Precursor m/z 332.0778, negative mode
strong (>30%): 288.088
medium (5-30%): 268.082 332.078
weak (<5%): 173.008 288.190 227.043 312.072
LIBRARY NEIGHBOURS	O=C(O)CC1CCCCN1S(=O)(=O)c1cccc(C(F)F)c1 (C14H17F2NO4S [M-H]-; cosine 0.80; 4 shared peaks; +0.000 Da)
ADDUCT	[M-H]-
FORMULA	C14H17F2NO4S
FRAGMENTS	288.088 C13H16F2NO2S-, 173.008 C7H6FO2S-
GROUPS	carboxylic acid, sulfonamide, benzene ring, piperidine, aryl fluoride
SMILES	Cc1cc(S(=O)(=O)N2CCCCC2CC(=O)O)c(F)cc1F
INSTRUMENT	Bruker timsTOF Pro 2
COLLISION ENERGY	20 eV
CCS	168.2
